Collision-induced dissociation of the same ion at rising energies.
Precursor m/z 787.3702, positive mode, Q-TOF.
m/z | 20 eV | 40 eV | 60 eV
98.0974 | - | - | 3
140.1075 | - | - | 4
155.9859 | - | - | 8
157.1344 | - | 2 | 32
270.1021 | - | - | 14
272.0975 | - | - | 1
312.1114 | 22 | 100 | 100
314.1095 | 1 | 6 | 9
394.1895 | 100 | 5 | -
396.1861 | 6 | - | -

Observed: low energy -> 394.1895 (C20H29ClN3O3+) base peak; high energy -> 312.1114 (C14H19ClN3O3+) base peak.
- Which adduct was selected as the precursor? [2M+H]+
- Major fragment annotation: 394.1895 C20H29ClN3O3+, 312.1114 C14H19ClN3O3+, 157.1344 C8H17N2O+
- Anyone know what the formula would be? C20H28ClN3O3
- Structure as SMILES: CC(=O)N1CCC(CNC(=O)c2cnc(OC3CCCCC3)c(Cl)c2)CC1
